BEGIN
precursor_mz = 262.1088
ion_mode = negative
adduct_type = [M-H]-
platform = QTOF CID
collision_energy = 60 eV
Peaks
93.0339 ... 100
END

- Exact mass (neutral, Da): 263.1158
- what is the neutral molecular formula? C14H17NO4
- What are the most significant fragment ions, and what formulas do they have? 93.0339 C6H5O-
- Inferred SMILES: O=C(O)C(=O)N1CCCC(COc2ccccc2)C1
